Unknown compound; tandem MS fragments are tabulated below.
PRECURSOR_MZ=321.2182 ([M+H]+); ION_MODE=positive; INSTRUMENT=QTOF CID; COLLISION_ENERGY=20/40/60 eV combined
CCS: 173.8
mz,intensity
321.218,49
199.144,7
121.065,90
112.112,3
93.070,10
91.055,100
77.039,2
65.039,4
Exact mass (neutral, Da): 320.2100
Precursor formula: C18H29N2O3+
Identify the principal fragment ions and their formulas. 121.065 C8H9O+; 93.070 C7H9+; 91.055 C7H7+
Looking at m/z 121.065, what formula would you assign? C8H9O+
Interpret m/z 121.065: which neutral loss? C10H20N2O2
Is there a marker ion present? 91.055 = benzyl/tropylium
Which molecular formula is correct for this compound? C18H28N2O3
Anyone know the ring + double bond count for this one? 6
Detected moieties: lactam, alcohol, methoxy, tertiary amine, benzene ring
Proposed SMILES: c1(CN(CCO)C2CCCN(C(C)C)C2=O)ccccc1OC
